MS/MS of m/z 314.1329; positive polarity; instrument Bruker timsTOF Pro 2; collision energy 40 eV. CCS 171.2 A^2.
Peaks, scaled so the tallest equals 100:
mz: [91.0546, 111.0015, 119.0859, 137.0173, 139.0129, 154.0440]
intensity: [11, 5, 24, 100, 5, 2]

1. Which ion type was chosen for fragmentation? [M+H]+
2. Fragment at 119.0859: C9H11+
3. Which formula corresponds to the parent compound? C17H19N3OS
4. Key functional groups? amide; benzene ring; imidazole; thiazole
5. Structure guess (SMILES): CC(C)(CC(=O)NCc1cn2ccsc2n1)c1ccccc1
